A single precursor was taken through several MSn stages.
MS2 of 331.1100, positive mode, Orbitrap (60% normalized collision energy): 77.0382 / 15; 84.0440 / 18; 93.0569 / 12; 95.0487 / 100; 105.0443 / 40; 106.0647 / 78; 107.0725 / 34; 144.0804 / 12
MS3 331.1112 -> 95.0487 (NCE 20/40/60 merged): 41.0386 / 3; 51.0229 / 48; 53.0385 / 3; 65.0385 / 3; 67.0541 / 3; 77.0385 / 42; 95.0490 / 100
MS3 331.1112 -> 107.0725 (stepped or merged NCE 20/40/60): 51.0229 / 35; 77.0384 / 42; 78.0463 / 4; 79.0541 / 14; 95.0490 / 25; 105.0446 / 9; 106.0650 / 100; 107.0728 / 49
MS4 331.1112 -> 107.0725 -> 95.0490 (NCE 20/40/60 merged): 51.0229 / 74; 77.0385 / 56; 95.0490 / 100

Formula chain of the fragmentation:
C17H19N2O3S+ -(C10H10NO3S)-> C7H9N+
Give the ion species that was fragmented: [M+H]+
Chemical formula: C17H18N2O3S
Tentative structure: c1(S(=O)(=O)NCC2CC(=O)N(c3ccccc3)C2)ccccc1
